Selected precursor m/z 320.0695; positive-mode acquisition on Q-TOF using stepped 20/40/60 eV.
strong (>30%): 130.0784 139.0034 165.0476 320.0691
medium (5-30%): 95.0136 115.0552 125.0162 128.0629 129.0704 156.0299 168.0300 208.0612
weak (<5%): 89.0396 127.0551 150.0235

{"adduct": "[M+H]+", "formula": "C16H14ClNO4", "smiles": "O=C(O)c1ccc(C(=O)N2CCCC2c2ccccc2Cl)o1", "name": "5-[2-(2-chlorophenyl)pyrrolidine-1-carbonyl]furan-2-carboxylic acid"}
